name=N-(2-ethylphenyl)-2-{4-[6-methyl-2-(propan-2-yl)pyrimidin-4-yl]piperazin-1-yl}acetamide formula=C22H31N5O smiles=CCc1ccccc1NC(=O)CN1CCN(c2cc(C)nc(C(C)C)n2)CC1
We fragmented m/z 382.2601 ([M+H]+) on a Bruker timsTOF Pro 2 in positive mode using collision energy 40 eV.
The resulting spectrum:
# mass/charge	RelativeIntensity	Ion
82.065	0.06	C5H8N+
137.108	0.05	C8H13N2+
152.119	0.12	C8H14N3+
163.111	0.03
164.119	0.05	C9H14N3+
165.126	0.04
178.134	1.00	C10H16N3+
204.150	0.33	C12H18N3+
205.149	0.07
206.164	0.03	C12H20N3+
207.161	0.03	C11H19N4+
233.176	0.20	C13H21N4+
382.260	0.47	C22H32N5O+
